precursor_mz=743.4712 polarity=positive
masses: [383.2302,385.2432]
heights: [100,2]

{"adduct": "[2M+Na]+", "formula": "C21H32N2O3", "fragments": "383.2302 C21H32N2NaO3+", "instrument": "Bruker timsTOF Pro 2", "collision_energy": "40 eV", "ccs": "271.5"}
